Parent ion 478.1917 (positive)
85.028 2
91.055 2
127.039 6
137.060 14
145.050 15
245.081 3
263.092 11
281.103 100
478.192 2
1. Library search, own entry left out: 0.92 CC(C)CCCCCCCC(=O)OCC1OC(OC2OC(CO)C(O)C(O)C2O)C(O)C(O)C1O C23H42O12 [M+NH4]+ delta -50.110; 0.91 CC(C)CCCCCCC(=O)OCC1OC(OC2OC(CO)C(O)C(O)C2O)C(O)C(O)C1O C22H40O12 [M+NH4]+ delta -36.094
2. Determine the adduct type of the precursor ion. [M+NH4]+
3. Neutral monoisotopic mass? 460.1581
4. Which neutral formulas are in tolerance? C20H28O12 (-0.4 ppm), C15H30F5N2O4PS (-1.2 ppm), C26H17FN8 (+4.0 ppm), C16H30ClFN4O6S (+4.4 ppm), C24H28O7S (+5.0 ppm); 144 CHNOPSFCl formulas within 5 ppm
5. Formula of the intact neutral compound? C20H28O12
6. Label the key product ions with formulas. 281.103 C14H17O6+; 263.092 C14H15O5+; 145.050 C6H9O4+; 137.060 C8H9O2+; 127.039 C6H7O3+
7. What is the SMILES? O=C(Cc1ccccc1)OCC1OC(OC2OC(CO)C(O)C(O)C2O)C(O)C(O)C1O
8. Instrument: Orbitrap ID-X
9. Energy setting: 15% (normalized)
